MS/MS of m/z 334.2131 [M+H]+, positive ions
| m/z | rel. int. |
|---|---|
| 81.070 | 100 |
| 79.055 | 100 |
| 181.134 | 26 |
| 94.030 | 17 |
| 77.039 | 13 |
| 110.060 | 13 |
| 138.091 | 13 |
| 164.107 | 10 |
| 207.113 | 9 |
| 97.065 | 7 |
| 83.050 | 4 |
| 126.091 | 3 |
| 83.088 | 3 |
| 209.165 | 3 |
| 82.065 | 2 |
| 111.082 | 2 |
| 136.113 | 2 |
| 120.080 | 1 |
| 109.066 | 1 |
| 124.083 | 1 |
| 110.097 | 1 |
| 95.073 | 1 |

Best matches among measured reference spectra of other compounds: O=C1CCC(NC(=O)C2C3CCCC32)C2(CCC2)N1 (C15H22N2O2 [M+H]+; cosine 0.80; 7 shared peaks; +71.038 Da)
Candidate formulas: C18H27N3O3 (+1.7 ppm), C16H24FN7 (-5.7 ppm), C11H24FN9O2 (+6.4 ppm), C14H23N9O (+9.8 ppm); 18 CHNOPSFCl formulas within 10 ppm
So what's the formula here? C18H27N3O3
What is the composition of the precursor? C18H28N3O3+
For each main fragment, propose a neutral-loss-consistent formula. 181.134 C10H17N2O+; 164.107 C10H14NO+; 138.091 C8H12NO+; 110.060 C6H8NO+; 94.030 C5H4NO+; 81.070 C6H9+; 79.055 C6H7+; 77.039 C6H5+
Best-matching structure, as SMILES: COCCC1(C(=O)N2CCC(NC(=O)c3ccc[nH]3)CC2)CCC1
MS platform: Bruker timsTOF Pro 2
Collision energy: 60 eV
Collision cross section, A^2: 182.6
